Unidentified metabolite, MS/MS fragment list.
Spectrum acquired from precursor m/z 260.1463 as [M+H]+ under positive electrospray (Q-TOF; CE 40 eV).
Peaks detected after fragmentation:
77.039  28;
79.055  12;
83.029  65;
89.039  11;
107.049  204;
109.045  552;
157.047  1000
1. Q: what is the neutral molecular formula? C13H19F2NO2
2. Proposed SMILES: CC(C)N(CCO)Cc1cccc(OC(F)F)c1
